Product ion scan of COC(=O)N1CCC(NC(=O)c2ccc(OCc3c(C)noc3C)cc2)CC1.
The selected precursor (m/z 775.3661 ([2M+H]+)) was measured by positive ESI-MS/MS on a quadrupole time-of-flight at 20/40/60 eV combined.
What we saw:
tall at m/z 121.0289 [C7H5O2+] 230.0816 [C13H12NO3+] 388.1878 [C20H26N3O5+].
medium at m/z 110.0612 [C6H8NO+].
Ion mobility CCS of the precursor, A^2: 273.8
